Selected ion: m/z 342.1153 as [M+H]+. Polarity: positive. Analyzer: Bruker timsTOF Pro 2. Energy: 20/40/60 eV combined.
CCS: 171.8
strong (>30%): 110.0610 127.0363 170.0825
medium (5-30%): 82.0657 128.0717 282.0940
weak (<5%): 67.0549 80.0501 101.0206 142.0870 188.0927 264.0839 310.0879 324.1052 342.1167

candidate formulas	C8H19ClF3N5O4 (+0.8 ppm), C16H17F2NO5 (+1.6 ppm), C19H17ClFN3 (-4.3 ppm), C18H22Cl2FN (-9.7 ppm); 71 CHNOPSFCl formulas within 10 ppm
formula	C16H17F2NO5
precursor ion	C16H18F2NO5+
fragments	282.0940 C14H14F2NO3+; 128.0717 C6H10NO2+; 127.0363 C7H5F2+
rdbe	8
smiles	COC(=O)C(NC(=O)Cc1cccc(F)c1F)C1CC(C(=O)O)C1
